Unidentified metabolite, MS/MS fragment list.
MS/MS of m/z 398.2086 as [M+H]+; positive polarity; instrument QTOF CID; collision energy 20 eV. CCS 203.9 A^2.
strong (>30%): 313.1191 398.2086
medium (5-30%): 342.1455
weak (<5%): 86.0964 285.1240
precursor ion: C22H28N3O4+
fragments: 342.1455 C18H20N3O4+; 313.1191 C17H17N2O4+
neutral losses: C4H8 (butene) to 342.1455
formula: C22H27N3O4
rdbe: 11
smiles: COc1cc(OC)cc(-c2cccc(NC(=O)C3CC(=O)N(C(C)(C)C)C3)n2)c1
name: 1-tert-butyl-N-[6-(3,5-dimethoxyphenyl)pyridin-2-yl]-5-oxopyrrolidine-3-carboxamide
